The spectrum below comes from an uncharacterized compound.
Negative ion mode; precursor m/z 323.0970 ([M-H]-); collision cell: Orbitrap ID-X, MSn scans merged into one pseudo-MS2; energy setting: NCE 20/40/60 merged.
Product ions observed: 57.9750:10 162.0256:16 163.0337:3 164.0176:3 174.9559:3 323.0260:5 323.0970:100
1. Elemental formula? C17H16N4OS
2. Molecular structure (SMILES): Cc1cc(C(=O)Nc2nc3c(C)cccc3s2)nc(C2CC2)n1
